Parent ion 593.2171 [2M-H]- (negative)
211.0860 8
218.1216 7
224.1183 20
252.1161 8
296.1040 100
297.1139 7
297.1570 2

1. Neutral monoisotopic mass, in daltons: 297.1113
2. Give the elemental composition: C16H15N3O3
3. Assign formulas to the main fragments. 296.1040 C16H14N3O3-, 224.1183 C14H14N3-, 211.0860 C13H11N2O-
4. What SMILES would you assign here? Cc1cnc(C(=O)N2Cc3ccccc3CC2C(=O)O)cn1
5. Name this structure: 2-(5-methylpyrazine-2-carbonyl)-1,2,3,4-tetrahydroisoquinoline-3-carboxylic acid
6. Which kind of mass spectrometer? Bruker timsTOF Pro 2
7. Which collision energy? 20/40/60 eV combined
8. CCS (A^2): 229.8
